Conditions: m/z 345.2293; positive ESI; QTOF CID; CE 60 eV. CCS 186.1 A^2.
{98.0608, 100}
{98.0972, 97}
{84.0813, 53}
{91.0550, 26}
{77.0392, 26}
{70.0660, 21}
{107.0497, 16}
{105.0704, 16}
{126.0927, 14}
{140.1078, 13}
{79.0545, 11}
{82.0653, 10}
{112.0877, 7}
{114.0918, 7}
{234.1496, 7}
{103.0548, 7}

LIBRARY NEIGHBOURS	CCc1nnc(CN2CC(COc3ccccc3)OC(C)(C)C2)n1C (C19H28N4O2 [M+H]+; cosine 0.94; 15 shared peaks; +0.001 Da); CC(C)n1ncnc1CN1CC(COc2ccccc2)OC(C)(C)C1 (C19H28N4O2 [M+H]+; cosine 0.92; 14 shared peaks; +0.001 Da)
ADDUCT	[M+H]+
FORMULA	C19H28N4O2
DIAGNOSTIC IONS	77.0392 = phenyl
SMILES	CCn1c(C)nnc1CN1CC(COc2ccccc2)OC(C)(C)C1
